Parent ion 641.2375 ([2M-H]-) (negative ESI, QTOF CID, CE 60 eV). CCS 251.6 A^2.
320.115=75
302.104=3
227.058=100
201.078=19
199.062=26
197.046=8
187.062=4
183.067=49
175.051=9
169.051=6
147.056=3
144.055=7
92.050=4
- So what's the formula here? C17H15N5O2
- Proposed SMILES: C(NC(=O)c1cccc(-c2ncn[nH]2)c1)C(=O)Nc1ccccc1
